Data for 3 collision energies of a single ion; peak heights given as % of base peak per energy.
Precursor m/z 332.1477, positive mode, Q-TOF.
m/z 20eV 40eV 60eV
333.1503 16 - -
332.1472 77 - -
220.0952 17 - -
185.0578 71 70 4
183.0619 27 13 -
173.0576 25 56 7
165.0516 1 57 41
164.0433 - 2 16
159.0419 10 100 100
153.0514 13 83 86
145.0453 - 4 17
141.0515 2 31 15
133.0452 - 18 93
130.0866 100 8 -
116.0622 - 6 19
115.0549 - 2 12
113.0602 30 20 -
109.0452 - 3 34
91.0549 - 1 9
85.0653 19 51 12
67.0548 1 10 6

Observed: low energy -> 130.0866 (C6H12NO2+) base peak; high energy -> 159.0419 (C8H6F3+) base peak.
adduct: [M+H]+
fragments: 220.0952 C10H13F3NO+; 185.0578 C10H8F3+; 183.0619 C10H9F2O+; 173.0576 C9H8F3+; 165.0516 C10H7F2+; 164.0433 C10H6F2+; 159.0419 C8H6F3+; 153.0514 C9H7F2+
formula: C16H20F3NO3
smiles: O=C(NC(CCO)c1cccc(C(F)(F)F)c1)C1CCOCC1
